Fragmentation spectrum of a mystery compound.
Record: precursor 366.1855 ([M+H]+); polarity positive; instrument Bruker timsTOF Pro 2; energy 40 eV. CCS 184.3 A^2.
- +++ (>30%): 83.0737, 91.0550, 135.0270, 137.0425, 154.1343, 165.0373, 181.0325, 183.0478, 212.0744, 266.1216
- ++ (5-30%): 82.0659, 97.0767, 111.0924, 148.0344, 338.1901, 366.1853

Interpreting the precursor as [M+H]+ gives M = 366.1855 - 1.0073, i.e. 365.1782 Da.
With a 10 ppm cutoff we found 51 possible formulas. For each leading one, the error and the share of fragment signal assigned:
C18H27N3O3S +2.5 ppm, 100%
C12H28N7O2PS +5.3 ppm, 100%
C15H25F2N3O5 +5.5 ppm, 89%
C11H24FN9O2S +6.7 ppm, 100%
Result: C18H27N3O3S (+2.5 ppm, RDBE 7). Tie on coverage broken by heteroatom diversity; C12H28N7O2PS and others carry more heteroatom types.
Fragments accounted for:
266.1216 C14H20NO2S+, loss of C4H8N2O
212.0744 C10H14NO2S+, loss of C8H14N2O
183.0478 C9H11O2S+, loss of C9H17N3O
165.0373 C9H9OS+, loss of C9H19N3O2
91.0550 C7H7+, loss of C11H21N3O3S; benzyl/tropylium
Likely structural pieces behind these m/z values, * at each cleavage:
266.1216 *C1CCCN(S(=O)(=O)c2ccccc2C(C)C)C1
183.0478 *S(=O)(=O)c1ccccc1C(C)C
Spectrum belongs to 1-{1-[2-(propan-2-yl)benzenesulfonyl]piperidin-3-yl}piperazin-2-one (C18H27N3O3S); structure given as CC(C)c1ccccc1S(=O)(=O)N1CCCC(N2CCNCC2=O)C1.
